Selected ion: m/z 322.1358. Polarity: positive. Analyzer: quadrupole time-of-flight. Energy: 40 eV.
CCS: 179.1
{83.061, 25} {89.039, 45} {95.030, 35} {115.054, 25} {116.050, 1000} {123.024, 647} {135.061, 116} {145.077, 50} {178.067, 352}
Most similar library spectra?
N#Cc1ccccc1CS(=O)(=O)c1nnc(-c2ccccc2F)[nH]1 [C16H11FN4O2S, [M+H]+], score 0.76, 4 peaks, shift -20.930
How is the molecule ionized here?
[M+H]+
Give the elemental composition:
C19H16FN3O
Main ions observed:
178.067 C10H9FNO+, 116.050 C8H6N+, 95.030 C6H4F+, 89.039 C7H5+
What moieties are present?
secondary amine, nitrile, benzene ring, aryl fluoride
Can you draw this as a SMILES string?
N#Cc1ccc(CNCCc2coc(-c3ccc(F)cc3)n2)cc1
